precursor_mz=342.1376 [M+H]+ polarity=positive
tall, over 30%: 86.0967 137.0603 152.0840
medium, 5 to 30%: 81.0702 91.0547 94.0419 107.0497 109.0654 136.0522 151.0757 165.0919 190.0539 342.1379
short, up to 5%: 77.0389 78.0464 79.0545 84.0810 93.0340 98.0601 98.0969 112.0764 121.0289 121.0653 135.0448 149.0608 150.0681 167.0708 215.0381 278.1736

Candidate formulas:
C16H23NO5S (+1.8 ppm), C10H21F5N3O2P (+3.4 ppm), C14H20FN5O2S (-5.4 ppm), C12H14F3N9 (-6.2 ppm), C9H15F4N9O (-9.5 ppm); 53 CHNOPSFCl formulas within 10 ppm
What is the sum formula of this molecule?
C16H23NO5S
Write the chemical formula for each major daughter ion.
190.0539 C7H12NO3S+, 152.0840 C9H12O2+, 151.0757 C9H11O2+, 137.0603 C8H9O2+, 136.0522 C8H8O2+, 109.0654 C7H9O+, 91.0547 C7H7+, 86.0967 C5H12N+
What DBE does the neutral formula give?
6
Groups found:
amide; sulfone; methoxy; benzene ring
Give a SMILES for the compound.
CCN(C(=O)CS(=O)(=O)c1cc(OC)c(OC)cc1C)C1CC1
Instrument:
Bruker timsTOF Pro 2
Collision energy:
stepped 20/40/60 eV
CCS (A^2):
178.7
